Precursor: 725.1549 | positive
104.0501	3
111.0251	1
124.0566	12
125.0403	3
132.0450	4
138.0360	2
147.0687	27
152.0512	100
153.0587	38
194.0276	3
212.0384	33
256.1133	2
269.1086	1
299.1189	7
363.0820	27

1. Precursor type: [2M+H]+
2. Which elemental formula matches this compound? C17H15FN2O4S
3. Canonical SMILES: O=C1NCCc2ccc(S(=O)(=O)N3CCOc4ccc(F)cc43)cc21
4. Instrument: Bruker timsTOF Pro 2
5. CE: 60 eV
6. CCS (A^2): 238.3
